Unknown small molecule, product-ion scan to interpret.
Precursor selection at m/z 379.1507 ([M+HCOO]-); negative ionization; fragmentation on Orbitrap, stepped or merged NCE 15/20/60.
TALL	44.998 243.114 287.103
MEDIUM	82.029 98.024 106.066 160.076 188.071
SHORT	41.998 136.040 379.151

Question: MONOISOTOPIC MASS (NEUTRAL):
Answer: 334.1529
Question: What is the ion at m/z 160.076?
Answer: C10H10NO-
Question: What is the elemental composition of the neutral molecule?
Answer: C17H22N2O5
Question: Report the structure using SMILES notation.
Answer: CCOC(=O)CCC(=O)NCC1CN(c2ccc(C)cc2)C(=O)O1
